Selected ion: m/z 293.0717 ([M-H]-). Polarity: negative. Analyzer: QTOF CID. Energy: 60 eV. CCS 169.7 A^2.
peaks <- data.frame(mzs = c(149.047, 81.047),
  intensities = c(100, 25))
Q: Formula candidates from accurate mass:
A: C12H14N4O3S (+1.1 ppm), C20H10N2O (-1.1 ppm), C12H12ClFN6 (-2.1 ppm), C9H12F6N2O2 (-4.5 ppm), C14H12F2N2O3 (-8.9 ppm); 50 CHNOPSFCl formulas within 10 ppm
Q: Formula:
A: C12H14N4O3S
Q: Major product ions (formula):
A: 81.047 C4H5N2-
Q: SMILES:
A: CCc1nc(NC(=O)c2ccnn2C)sc1C(=O)OC
Q: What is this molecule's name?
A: methyl 4-ethyl-2-(1-methyl-1H-pyrazole-5-amido)-1,3-thiazole-5-carboxylate
